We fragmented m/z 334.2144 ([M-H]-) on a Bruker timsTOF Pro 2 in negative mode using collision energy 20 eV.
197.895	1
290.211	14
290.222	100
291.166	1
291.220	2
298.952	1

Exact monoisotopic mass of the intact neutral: 335.2209
Possible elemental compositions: C18H29N3O3 (+2.3 ppm), C17H34ClNO3 (-3.1 ppm), C13H30ClN7O (+4.9 ppm), C18H32ClF2N (+7.6 ppm); 16 CHNOPSFCl formulas within 10 ppm
Formula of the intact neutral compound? C18H29N3O3
Which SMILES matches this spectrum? C1C=CCC1(C(=O)O)C(=O)N1CCN(CC2CCCCN2C)CC1
